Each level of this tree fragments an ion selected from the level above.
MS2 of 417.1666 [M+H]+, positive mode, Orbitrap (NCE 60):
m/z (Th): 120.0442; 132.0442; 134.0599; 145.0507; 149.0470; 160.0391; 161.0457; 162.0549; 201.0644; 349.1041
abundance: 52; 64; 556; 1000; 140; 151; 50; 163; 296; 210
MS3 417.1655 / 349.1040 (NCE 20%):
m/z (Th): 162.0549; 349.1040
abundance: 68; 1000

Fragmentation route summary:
C22H21N6O3+, minus C5H8 gives C17H13N6O3+
1. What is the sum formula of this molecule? C22H20N6O3
2. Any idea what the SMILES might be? O=C1COc2ccccc2N1Cc1nc(-c2ccc3c(c2)nnn3C2CCCC2)no1
